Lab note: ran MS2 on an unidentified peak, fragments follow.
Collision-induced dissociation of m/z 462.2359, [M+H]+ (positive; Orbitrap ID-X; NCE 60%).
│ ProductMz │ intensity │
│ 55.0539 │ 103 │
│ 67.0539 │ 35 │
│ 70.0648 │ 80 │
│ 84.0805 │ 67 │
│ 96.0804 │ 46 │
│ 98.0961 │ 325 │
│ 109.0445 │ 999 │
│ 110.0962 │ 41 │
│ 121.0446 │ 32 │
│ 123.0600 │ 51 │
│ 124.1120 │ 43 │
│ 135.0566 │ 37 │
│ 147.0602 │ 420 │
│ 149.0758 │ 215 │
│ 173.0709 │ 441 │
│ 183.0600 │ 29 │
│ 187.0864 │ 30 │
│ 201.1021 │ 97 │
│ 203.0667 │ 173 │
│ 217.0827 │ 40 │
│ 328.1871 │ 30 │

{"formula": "C28H29F2N3O", "class": "Benzene and substituted derivatives / Diphenylmethanes", "smiles": "O=c1[nH]c2ccccc2n1C1CCN(CCCC(c2ccc(F)cc2)c2ccc(F)cc2)CC1", "name": "pimozide"}
